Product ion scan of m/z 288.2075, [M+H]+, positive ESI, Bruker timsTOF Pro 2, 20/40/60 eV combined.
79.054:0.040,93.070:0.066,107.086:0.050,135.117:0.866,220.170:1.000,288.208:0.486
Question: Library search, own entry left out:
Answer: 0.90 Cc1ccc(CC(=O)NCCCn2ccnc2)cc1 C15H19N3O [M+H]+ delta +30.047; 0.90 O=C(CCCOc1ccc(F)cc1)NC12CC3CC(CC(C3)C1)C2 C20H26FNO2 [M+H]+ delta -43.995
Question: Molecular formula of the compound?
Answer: C17H25N3O
Question: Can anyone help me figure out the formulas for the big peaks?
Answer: 220.170 C14H22NO+; 135.117 C10H15+; 107.086 C8H11+; 93.070 C7H9+; 79.054 C6H7+
Question: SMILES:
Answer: O=C(NCCCn1ccnc1)C12CC3CC(CC(C3)C1)C2
